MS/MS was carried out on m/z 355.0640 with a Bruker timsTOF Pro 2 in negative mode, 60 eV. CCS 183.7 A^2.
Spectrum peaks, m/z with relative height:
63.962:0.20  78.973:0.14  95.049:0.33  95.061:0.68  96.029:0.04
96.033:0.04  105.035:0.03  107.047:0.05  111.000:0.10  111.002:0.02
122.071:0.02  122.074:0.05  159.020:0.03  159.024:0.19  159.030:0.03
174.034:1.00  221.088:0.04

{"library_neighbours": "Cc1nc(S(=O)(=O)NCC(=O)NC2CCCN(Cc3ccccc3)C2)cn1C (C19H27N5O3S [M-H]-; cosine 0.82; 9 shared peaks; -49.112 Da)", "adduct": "[M-H]-", "formula": "C14H17ClN4O3S", "rdbe": "8", "groups": "amide, sulfonamide, benzene ring, imidazole, aryl chloride", "smiles": "c1(Cl)ccc(CNC(=O)CNS(=O)(=O)c2cn(C)c(C)n2)cc1"}
